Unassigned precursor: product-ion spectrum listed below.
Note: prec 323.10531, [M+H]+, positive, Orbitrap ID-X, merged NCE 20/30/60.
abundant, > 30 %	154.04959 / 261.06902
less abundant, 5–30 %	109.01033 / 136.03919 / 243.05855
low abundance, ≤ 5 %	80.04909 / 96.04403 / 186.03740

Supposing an [M+H]+ ion, M works out to 323.10531 - 1.0073 = 322.0980 Da.
Candidates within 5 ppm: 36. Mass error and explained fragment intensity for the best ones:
C10H19ClN6O2S +0.5 ppm, 99%
C9H19N6O3PS +1.0 ppm, 100%
C15H18N2O4S -2.2 ppm, 100%
Parsimony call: C15H18N2O4S (-2.2 ppm, RDBE 8) beats C9H19N6O3PS, which covers the fragments equally but needs more heteroatom kinds.
Major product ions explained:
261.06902 C13H13N2O2S+, loss of C2H6O2
243.05855 C13H11N2OS+, loss of C2H8O3
136.03919 C7H6NO2+, loss of C8H13NO2S
109.01033 C6H5S+, loss of C9H14N2O4
96.04403 C5H6NO+, loss of C10H13NO3S
80.04909 C5H6N+, loss of C10H13NO4S
Substructures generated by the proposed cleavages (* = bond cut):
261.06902 *C(CNC(=O)c1cccn(C)c1=O)c1cccs1
136.03919 *C(=O)c1cccn(C)c1=O
109.01033 *CC(*)c1cccs1
96.04403 *c1cccn(*)c1=O
Conclusion: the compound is O=c1c(C(=O)NCC(OCCO)c2cccs2)cccn1C, formula C15H18N2O4S.
